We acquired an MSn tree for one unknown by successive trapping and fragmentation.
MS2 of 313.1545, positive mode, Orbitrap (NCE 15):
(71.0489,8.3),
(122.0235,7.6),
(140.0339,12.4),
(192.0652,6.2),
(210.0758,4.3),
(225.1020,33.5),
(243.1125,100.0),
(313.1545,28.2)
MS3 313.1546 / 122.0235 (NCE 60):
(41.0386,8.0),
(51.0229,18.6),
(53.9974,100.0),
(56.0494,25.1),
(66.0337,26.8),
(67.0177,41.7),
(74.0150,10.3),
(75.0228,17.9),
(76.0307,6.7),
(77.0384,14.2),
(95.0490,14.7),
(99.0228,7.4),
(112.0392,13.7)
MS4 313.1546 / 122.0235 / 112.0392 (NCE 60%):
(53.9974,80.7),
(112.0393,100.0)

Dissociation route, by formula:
C18H21N2O3+, minus C12H17NO gives C6H4NO2+
adduct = [M+H]+
formula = C18H20N2O3
smiles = O(c1ncccc1C(=O)Nc1ccc(C)c(C)c1)C1CCOC1
